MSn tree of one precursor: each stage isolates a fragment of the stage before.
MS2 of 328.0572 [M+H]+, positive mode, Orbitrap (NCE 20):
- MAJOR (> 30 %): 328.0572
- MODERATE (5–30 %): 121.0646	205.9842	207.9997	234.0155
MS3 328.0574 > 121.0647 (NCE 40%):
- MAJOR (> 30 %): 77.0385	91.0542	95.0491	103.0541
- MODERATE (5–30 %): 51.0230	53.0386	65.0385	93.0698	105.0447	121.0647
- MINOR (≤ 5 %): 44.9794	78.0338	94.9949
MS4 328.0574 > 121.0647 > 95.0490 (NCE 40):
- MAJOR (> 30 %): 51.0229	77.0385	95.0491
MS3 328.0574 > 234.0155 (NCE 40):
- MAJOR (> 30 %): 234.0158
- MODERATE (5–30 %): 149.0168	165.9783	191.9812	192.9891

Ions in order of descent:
C16H14N3OS2+ -(C8H5N3S2)-> C8H9O+ -(C2H2)-> C6H7O+
C16H14N3OS2+ -(C6H6O)-> C10H8N3S2+
Deduce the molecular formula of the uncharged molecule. C16H13N3OS2
Name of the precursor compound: 3-[(2-phenoxyethyl)sulfanyl]-7-thia-2,4,5-triazatricyclo[6.4.0.0,2,6]dodeca-1(12),3,5,8,10-pentaene
What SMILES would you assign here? c1ccc(OCCSc2nnc3sc4ccccc4n23)cc1
